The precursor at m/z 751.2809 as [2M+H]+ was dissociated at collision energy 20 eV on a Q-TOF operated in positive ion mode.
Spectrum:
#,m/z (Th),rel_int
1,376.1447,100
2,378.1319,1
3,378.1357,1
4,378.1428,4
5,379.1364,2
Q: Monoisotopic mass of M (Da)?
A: 375.1365
Q: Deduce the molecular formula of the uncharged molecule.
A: C17H21N5O3S
